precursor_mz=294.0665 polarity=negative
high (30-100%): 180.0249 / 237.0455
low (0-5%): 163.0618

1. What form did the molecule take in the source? [M-H]-
2. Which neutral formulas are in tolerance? C11H13N5O3S (-0.5 ppm), C6H16F3N5OS2 (-3.6 ppm), C10H18ClN3O3S (-6.7 ppm), C8H14ClF4N3O2 (+9.2 ppm), C10H16Cl2FN5 (-9.8 ppm); 46 CHNOPSFCl formulas within 10 ppm
3. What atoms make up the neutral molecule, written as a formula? C11H13N5O3S
4. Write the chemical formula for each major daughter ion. 237.0455 C9H9N4O2S-, 180.0249 C7H6N3OS-
5. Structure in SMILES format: CNC(=O)NC(=O)CSc1nnc(-c2ccco2)n1C
6. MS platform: Bruker timsTOF Pro 2
7. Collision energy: 20 eV
8. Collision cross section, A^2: 165.4
